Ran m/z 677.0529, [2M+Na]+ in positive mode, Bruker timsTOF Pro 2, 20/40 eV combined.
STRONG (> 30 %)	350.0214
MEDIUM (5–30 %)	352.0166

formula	C11H14BrN5O2
